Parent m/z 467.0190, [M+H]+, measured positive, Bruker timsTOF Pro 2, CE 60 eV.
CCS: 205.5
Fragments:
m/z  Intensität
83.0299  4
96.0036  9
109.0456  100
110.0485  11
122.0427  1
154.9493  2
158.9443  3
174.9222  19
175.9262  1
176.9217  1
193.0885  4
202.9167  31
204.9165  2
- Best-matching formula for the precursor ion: C18H17BrFN4O3S+
- Which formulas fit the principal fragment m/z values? 193.0885 C9H10FN4+; 109.0456 C7H6F+
- Proposed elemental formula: C18H16BrFN4O3S
- Structure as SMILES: C(CS(=O)(=O)c1cccc(Br)c1)C(=O)Nc1ncn(Cc2cccc(F)c2)n1
